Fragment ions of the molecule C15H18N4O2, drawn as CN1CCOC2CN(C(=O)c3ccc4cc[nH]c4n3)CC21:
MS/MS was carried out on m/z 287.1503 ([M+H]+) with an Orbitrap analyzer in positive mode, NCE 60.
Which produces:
**major (30-100%)** 135.055 [C7H7N2O+]
**moderate (5-30%)** 117.045 [C7H5N2+], 163.050
